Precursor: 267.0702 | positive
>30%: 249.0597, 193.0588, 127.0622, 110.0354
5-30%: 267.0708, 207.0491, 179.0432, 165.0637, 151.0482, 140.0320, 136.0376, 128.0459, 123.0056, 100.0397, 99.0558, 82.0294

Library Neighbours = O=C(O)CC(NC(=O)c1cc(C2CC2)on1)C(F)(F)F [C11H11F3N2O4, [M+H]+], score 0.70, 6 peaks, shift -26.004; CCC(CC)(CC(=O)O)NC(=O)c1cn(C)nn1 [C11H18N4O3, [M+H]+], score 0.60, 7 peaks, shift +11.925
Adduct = [M+H]+
Neutral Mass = 266.0627
Candidate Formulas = C8H9F3N4O3 (+0.9 ppm), C5H14Cl2F2N6 (+1.6 ppm), C8H12F2N4O2S (-7.4 ppm), C6H9ClF2N8 (+8.4 ppm); 31 CHNOPSFCl formulas within 10 ppm
Formula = C8H9F3N4O3
Neutral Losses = H2O (water) to 249.0597, C2H4O2 (acetic acid) to 207.0491
Groups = carboxylic acid; amide; trifluoromethyl
Smiles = Cn1cc(C(=O)NC(CC(=O)O)C(F)(F)F)nn1
Name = 4,4,4-trifluoro-3-[(1-methyl-1H-1,2,3-triazol-4-yl)formamido]butanoic acid
Instrument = Bruker timsTOF Pro 2
Collision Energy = 20 eV
Ccs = 151.7
